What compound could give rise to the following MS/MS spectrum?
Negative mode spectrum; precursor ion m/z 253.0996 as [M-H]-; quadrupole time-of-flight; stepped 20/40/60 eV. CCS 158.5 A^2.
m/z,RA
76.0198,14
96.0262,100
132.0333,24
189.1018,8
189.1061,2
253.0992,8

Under [M-H]-, neutral M equals 253.0996 + 1.0073 = 254.1069 Da.
Mass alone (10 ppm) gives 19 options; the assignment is C12H15FN2O3, error +0.8 ppm, RDBE 6.
Interpretation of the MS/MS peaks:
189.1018 C11H13N2O-, loss of CHFO2
132.0333 C7H4N2O-, loss of C5H10FO2
96.0262 C5H3FN-, loss of C7H11NO3
76.0198 C5H2N-, loss of C7H12FNO3
Fragment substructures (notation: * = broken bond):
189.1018 *c1cnccc1C(=O)NC(*)C(C)CC
96.0262 *c1ccncc1F
76.0198 *c1ccncc1*
Spectrum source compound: c1(C(=O)NC(C(=O)O)C(C)CC)ccncc1F, C12H15FN2O3.
